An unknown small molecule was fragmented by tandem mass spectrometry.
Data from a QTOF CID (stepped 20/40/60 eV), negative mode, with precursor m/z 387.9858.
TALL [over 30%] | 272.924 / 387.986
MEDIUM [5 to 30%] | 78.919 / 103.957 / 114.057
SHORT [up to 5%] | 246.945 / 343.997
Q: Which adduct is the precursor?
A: [M-H]-
Q: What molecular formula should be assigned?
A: C14H16BrNO5S
Q: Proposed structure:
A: O=C(O)C1CCN(C(=O)CS(=O)(=O)Cc2cccc(Br)c2)C1
